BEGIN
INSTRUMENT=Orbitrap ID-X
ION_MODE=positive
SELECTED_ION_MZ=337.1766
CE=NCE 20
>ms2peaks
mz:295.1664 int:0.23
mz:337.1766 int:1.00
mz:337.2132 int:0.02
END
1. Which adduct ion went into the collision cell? [M+H]+
2. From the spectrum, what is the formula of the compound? C18H20N6O
3. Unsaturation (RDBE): 12
4. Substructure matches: amide, aniline nitrogen, benzene ring, imidazole, pyrimidine
5. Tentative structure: CCn1cnc2c(Nc3ccc(N(C(C)=O)C4CC4)cc3)ncnc21
